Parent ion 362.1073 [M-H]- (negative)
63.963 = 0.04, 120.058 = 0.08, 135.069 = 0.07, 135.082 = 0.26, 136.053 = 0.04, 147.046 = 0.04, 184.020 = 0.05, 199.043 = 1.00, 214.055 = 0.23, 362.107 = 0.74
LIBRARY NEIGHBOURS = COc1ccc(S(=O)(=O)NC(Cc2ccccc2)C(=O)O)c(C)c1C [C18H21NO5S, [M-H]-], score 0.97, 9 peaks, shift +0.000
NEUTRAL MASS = 363.1140
FORMULA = C18H21NO5S
SMILES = COc1cc(C)c(S(=O)(=O)NC(Cc2ccccc2)C(=O)O)cc1C
INSTRUMENT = Bruker timsTOF Pro 2
COLLISION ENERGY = 20/40/60 eV combined
CCS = 187.1
